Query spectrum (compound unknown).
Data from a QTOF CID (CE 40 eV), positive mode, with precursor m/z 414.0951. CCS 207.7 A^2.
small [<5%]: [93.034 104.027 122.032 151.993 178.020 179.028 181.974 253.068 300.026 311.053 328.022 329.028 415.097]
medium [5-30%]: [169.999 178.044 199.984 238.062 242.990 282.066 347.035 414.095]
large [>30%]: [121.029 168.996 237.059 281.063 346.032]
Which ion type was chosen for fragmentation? [M+H]+. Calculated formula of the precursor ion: C20H20N3O3S2+. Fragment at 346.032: C15H12N3O3S2+. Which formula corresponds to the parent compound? C20H19N3O3S2. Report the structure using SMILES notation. O=C(Nc1nc(-c2ccccc2)ns1)c1ccc(S(=O)(=O)C2CCCC2)cc1.
